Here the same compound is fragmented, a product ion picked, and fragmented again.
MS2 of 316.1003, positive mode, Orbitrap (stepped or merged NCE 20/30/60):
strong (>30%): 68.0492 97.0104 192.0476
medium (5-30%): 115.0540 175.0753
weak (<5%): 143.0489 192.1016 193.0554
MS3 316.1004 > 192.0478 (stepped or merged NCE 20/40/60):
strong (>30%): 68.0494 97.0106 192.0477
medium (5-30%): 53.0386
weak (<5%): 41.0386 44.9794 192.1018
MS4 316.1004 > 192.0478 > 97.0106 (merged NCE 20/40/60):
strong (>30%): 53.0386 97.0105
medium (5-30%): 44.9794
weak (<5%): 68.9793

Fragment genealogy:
C17H18NO3S+ -(C7H8O2)-> C10H10NOS+ -(C5H5NO)-> C5H5S+
{"adduct": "[M+H]+", "formula": "C17H17NO3S", "smiles": "COc1ccccc1OCC#CCNC(=O)Cc1cccs1"}
